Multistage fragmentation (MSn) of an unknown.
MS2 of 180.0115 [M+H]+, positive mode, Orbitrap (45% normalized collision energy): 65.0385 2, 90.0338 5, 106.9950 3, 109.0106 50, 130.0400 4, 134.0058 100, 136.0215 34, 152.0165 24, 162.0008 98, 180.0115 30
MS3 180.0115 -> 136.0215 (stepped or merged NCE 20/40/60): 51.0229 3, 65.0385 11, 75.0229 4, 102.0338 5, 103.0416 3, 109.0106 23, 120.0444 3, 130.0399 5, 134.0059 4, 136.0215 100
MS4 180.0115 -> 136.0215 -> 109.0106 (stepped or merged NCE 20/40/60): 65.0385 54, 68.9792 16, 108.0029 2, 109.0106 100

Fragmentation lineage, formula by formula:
C8H6NO2S+ -(CO2)-> C7H6NS+ -(CHN)-> C6H5S+
1. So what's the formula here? C8H5NO2S
2. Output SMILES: O=C(O)c1cccc2cnsc12
